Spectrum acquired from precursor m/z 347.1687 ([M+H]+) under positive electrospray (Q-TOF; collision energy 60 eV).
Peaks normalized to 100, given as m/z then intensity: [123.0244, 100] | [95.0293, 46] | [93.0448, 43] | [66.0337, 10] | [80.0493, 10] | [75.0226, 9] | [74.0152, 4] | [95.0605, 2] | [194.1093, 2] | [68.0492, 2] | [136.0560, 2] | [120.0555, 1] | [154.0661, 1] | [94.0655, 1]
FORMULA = C18H20F2N4O
GROUPS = amide; tertiary amine; benzene ring; pyrrolidine; pyrimidine; aryl fluoride
SMILES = CN(CC1CC(F)CN1Cc1cncnc1)C(=O)c1ccccc1F
